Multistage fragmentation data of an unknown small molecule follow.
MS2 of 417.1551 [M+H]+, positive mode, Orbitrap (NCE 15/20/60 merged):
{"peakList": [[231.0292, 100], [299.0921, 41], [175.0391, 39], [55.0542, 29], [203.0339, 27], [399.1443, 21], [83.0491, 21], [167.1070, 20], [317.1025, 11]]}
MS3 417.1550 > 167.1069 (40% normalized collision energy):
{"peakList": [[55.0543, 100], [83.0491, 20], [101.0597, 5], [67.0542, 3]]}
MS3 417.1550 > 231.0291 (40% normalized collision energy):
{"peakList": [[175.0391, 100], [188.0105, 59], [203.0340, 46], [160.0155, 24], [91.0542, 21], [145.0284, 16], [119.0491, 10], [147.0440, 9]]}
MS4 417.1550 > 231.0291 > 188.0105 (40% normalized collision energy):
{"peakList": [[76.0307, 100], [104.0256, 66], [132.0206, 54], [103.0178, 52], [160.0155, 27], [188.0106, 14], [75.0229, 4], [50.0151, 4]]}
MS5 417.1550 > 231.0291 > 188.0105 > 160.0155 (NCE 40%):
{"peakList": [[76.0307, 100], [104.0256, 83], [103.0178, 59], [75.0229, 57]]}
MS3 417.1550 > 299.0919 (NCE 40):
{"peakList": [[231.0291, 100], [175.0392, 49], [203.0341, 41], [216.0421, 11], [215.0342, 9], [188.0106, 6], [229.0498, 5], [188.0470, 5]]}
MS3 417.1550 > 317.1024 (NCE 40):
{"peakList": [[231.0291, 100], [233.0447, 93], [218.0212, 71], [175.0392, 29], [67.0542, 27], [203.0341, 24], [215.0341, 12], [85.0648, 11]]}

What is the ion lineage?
C22H25O8+ -(C12H10O6)-> C10H15O2+
C22H25O8+ -(C10H18O3)-> C12H7O5+ -(C2H3O)-> C10H4O4+ -(CO)-> C9H4O3+
C22H25O8+ -(C5H10O3)-> C17H15O5+
C22H25O8+ -(C5H8O2)-> C17H17O6+
{"formula": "C22H24O8", "class": "Phenylpropanoids and polyketides > Coumarins and derivatives > Furanocoumarins", "smiles": "c1(=O)ccc2c(OC)c3ccoc3c(OCC(OC(=O)C(C)=CC)C(C)(C)O)c2o1", "name": "[3-Hydroxy-1-(4-methoxy-7-oxofuro[3,2-g]chromen-9-yl)oxy-3-methylbutan-2-yl] (E)-2-methylbut-2-enoate"}
